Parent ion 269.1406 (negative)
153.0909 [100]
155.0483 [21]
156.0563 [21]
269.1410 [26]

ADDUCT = [M-H]-
CANDIDATE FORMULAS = C15H18N4O (-0.7 ppm), C7H20ClFN8 (-1.7 ppm), C8H23N4O4P (+8.1 ppm); 17 CHNOPSFCl formulas within 10 ppm
FORMULA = C15H18N4O
FRAGMENTS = 156.0563 C9H6N3-; 153.0909 C7H11N3O-
GROUPS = nitrile, benzene ring
SMILES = CC(C)CCc1nnc(NCc2ccc(C#N)cc2)o1
INSTRUMENT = Bruker timsTOF Pro 2
COLLISION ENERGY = 20 eV
CCS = 173.9
